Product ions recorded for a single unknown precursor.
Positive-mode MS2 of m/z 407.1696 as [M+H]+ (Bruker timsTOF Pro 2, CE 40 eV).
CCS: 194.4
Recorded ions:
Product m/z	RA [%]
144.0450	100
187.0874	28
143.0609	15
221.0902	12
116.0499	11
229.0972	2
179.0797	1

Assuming [M+H]+, subtracting the adduct gives 407.1696 - 1.0073 = 406.1623 Da for the neutral.
A 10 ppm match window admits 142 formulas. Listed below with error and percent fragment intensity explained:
C13H21F3N10S -0.1 ppm, 100%
C15H19FN10O3 -0.6 ppm, 100%
C20H21F3N4O2 +1.6 ppm, 100%
C16H23N8O3P -1.8 ppm, 100%
C18H18N10O2 +2.2 ppm, 100%
Fragment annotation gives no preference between C20H21F3N4O2 and C18H18N10O2; C20H21F3N4O2 is the formula (+1.6 ppm, RDBE 11).
With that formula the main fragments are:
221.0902 C9H12F3N2O+, loss of C11H10N2O
143.0609 C9H7N2+, loss of C11H15F3N2O2
116.0499 C8H6N+, loss of C12H16F3N3O2
Portions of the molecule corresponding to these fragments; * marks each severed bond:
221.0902 *OCC(*)c1c(C)nn(CC(F)(F)F)c1C
116.0499 *c1cccc2cc[nH]c12
These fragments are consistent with 7-{3-[3,5-dimethyl-1-(2,2,2-trifluoroethyl)-1H-pyrazol-4-yl]morpholine-4-carbonyl}-1H-indole, C20H21F3N4O2 (C(F)(F)(F)Cn1nc(C)c(C2COCCN2C(=O)c2cccc3cc[nH]c23)c1C).
